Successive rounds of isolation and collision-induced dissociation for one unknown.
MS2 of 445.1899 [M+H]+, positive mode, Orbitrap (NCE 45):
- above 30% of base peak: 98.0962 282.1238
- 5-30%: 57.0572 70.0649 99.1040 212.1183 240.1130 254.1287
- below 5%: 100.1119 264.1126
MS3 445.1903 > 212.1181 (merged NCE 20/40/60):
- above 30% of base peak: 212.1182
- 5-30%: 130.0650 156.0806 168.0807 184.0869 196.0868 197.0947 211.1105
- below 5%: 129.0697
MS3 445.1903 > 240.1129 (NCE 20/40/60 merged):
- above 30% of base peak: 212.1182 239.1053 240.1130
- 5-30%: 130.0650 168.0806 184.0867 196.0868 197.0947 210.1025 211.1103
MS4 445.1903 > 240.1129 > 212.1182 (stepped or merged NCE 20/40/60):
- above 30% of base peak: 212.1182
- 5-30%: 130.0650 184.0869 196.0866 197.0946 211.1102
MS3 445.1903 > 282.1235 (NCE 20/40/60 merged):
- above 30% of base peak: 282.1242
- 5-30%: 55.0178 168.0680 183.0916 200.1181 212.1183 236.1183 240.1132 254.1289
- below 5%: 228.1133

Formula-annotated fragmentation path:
C22H29N4O4S+ -(C9H15NO4S)-> C13H14N3+
C22H29N4O4S+ -(C8H15NO3S)-> C14H14N3O+ -(CO)-> C13H14N3+
C22H29N4O4S+ -(C6H13NO2S)-> C16H16N3O2+
Q: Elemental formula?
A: C22H28N4O4S
Q: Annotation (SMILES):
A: CCc1nn2c(c1-c1ccc(C)c(S(=O)(=O)N3CCCCCC3)c1)NC(=O)CCC2=O
Q: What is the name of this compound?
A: 3-[3-(AZEPANE-1-SULFONYL)-4-METHYLPHENYL]-2-ETHYL-4H,5H,6H,7H,8H-PYRAZOLO[1,5-A][1,3]DIAZEPINE-5,8-DIONE
